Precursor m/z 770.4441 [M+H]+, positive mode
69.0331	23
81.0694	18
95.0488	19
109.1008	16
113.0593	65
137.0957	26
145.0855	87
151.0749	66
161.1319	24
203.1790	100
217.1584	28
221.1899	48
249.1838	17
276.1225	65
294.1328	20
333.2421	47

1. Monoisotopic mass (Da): 769.4401
2. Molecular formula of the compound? C43H63NO11
3. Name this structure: selamectin
4. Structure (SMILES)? COC1CC(OC2C(C)=CCC3CC(CC4(CCC(C)C(C5CCCCC5)O4)O3)OC(=O)C3C=C(C)C(=NO)C4OCC(=CC=CC2C)C34O)OC(C)C1O
5. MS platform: Orbitrap ID-X
6. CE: NCE 20%
